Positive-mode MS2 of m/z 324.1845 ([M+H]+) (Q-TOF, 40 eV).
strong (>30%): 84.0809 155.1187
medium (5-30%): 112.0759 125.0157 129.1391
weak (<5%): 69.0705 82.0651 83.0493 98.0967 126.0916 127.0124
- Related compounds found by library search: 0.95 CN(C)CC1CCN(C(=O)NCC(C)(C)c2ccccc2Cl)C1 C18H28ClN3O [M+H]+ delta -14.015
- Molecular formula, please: C17H26ClN3O
- Characteristic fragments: 125.0157 = chlorobenzyl
- Substructures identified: tertiary amine; urea; benzene ring; pyrrolidine; aryl chloride
- Please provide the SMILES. CN(C)CC1CCN(C(=O)NCCCc2ccccc2Cl)C1
- Assigned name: N-[3-(2-chlorophenyl)propyl]-3-[(dimethylamino)methyl]pyrrolidine-1-carboxamide
